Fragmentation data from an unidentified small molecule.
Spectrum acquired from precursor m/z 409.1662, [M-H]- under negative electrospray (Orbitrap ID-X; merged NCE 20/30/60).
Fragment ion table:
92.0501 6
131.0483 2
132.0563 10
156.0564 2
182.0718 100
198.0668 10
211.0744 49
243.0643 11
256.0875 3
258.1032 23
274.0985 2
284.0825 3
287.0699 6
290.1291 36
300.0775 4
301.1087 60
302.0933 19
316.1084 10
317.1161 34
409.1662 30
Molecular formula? C25H22N4O2
Give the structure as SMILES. N(C(=O)C1=C(C)Nc2nc3ccccc3n2C1c1ccccc1OC)c1ccccc1
